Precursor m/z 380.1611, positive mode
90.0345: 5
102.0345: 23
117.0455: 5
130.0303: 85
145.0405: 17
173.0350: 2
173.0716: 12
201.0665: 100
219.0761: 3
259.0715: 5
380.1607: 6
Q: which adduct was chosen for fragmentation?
[M+H]+
Neutral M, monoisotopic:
379.1532
Assigned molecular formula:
C21H21N3O4
What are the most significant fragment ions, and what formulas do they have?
259.0715 C13H11N2O4+; 201.0665 C11H9N2O2+; 173.0716 C10H9N2O+; 145.0405 C8H5N2O+; 130.0303 C8H4NO+; 117.0455 C7H5N2+; 102.0345 C7H4N+; 90.0345 C6H4N+
Elucidated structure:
c1(=O)c2ccccc2c(C(=O)OCC(=O)Nc2ccccc2CC)nn1CC
What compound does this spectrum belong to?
[(2-ethylphenyl)carbamoyl]methyl 3-ethyl-4-oxo-3,4-dihydrophthalazine-1-carboxylate
Instrument:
Bruker timsTOF Pro 2
Which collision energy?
20/40/60 eV combined
CCS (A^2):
190.3
